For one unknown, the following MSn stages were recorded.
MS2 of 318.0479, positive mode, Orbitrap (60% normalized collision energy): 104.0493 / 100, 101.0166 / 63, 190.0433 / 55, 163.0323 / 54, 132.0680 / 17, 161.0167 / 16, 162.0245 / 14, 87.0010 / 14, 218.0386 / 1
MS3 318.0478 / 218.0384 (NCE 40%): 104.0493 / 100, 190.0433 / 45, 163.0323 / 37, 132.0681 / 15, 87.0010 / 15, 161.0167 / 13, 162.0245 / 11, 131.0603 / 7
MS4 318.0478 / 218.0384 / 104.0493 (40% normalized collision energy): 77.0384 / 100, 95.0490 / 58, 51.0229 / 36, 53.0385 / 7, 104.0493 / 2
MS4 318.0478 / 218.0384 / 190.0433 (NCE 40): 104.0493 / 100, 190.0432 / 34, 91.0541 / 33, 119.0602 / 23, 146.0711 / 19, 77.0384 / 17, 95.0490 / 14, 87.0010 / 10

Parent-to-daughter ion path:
C13H12N5OS2+, minus C3H4N2S gives C10H8N3OS+, minus CO gives C9H8N3S+
Question: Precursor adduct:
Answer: [M+H]+
Question: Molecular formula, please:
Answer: C13H11N5OS2
Question: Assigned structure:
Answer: O=C(CSc1ncn(-c2ccccc2)n1)Nc1nccs1
